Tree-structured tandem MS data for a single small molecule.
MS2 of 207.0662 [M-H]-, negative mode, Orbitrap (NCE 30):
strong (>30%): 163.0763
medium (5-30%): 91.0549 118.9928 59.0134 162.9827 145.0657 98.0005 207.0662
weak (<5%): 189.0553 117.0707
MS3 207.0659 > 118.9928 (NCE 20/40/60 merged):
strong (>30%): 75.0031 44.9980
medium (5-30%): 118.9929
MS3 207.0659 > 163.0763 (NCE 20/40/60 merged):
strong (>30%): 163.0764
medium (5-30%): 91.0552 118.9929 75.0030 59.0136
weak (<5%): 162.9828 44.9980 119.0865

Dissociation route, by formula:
C11H11O4- -(CO2)-> C10H11O2-
FORMULA: C11H12O4
CLASS: Phenylpropanoids and polyketides / Phenylpropanoic acids
SMILES: O=C(O)CC(Cc1ccccc1)C(=O)O
NAME: 2-benzylsuccinic acid
